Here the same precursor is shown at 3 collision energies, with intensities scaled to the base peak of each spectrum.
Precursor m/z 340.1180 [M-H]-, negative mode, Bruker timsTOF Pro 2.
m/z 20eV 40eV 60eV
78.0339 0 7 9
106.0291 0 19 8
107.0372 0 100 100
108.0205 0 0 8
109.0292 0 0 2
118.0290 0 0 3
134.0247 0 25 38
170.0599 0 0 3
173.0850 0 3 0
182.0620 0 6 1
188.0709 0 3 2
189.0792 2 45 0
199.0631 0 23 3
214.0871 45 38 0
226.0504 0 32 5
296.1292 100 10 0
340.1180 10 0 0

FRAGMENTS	296.1292 C18H18NO3-; 226.0504 C13H8NO3-; 214.0871 C13H12NO2-; 134.0247 C7H4NO2-; 106.0291 C6H4NO-
FORMULA	C19H19NO5
SMILES	COc1ccccc1Oc1ccc(NC(=O)C2(C(=O)O)CC2C)cc1
